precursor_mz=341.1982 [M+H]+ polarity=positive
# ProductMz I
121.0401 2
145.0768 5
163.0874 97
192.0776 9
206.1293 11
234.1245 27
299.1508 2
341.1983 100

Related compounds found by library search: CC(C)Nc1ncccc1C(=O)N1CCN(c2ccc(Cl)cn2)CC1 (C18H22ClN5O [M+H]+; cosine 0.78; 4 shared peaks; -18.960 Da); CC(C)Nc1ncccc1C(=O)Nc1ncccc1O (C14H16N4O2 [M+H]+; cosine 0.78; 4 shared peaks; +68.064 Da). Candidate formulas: C9H25FN10OS (-2.4 ppm), C19H24N4O2 (+2.9 ppm), C15H30ClFN2O3 (-5.8 ppm), C18H28O6 (+6.9 ppm); 36 CHNOPSFCl formulas within 10 ppm. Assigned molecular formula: C19H24N4O2. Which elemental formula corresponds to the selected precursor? C19H25N4O2+. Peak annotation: 234.1245 C12H16N3O2+; 206.1293 C11H16N3O+; 163.0874 C9H11N2O+. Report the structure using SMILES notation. Cc1ccc(NC(=O)CN(C)C(=O)c2cccnc2NC(C)C)cc1. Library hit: 2-(N-methyl-1-{2-[(propan-2-yl)amino]pyridin-3-yl}formamido)-N-(4-methylphenyl)acetamide. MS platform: Bruker timsTOF Pro 2. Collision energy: 20 eV. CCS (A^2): 187.0.
